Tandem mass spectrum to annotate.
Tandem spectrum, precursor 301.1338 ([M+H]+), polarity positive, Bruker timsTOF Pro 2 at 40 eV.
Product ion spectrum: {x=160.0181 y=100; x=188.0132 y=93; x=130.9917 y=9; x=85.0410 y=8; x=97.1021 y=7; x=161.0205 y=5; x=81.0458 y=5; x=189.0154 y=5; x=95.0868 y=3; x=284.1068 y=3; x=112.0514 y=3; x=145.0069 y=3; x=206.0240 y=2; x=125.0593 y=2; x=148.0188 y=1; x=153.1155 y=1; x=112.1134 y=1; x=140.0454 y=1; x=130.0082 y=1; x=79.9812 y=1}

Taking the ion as [M+H]+, the neutral mass is 301.1338 - 1.0073 = 300.1265 Da.
Taking C12H20N4O3S from the 37 candidates at 10 ppm (+3.0 ppm error, RDBE 5).
My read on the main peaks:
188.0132 C5H6N3O3S+, loss of C7H15N
130.9917 C3H3N2O2S+, loss of C9H18N2O
97.1021 C7H13+, loss of C5H8N4O3S
95.0868 C7H11+, loss of C5H10N4O3S
81.0458 C4H5N2+, loss of C8H16N2O3S
Interpreted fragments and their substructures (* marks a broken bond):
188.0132 *C(=O)Cn1cc(S(N)(=O)=O)cn1
130.9917 *n1cc(S(*)(=O)=O)cn1
97.1021 *C1CCCCCC1
95.0868 *C1CCCCCC1
The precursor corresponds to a C12H20N4O3S species with structure NS(=O)(=O)c1cnn(CC(=O)NC2CCCCCC2)c1.
